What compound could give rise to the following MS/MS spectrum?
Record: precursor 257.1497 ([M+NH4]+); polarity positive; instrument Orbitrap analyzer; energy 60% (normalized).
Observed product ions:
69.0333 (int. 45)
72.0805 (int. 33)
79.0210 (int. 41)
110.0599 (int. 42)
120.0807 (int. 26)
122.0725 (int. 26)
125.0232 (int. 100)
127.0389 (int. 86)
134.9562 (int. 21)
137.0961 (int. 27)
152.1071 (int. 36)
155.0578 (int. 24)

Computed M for [M+NH4]+: 257.1497 - 18.0338 = 239.1159
Note: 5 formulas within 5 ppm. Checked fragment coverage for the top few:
C12H17NO4 +0.5 ppm, 88%
C10H19F2NOS +1.4 ppm, 56%
C7H18ClN5O2 +4.1 ppm, 11%
C6H18N5O3P +4.8 ppm, 34%
Going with C12H17NO4 here - most fragments fit it, +0.5 ppm off, RDBE 5.
Proposed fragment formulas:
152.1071 C9H14NO+, loss of C3H7NO3
127.0389 C6H7O3+, loss of C6H14N2O
125.0232 C6H5O3+, loss of C6H16N2O
110.0599 C6H8NO+, loss of C6H13NO3
69.0333 C4H5O+, loss of C8H16N2O3
Compound: Campyrone C. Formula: C12H17NO4. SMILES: COc1cc(C(NC(C)=O)C(C)C)oc(=O)c1.
Biosynthetic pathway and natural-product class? Polyketides > Cyclic polyketides
Reported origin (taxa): Aspergillus niger
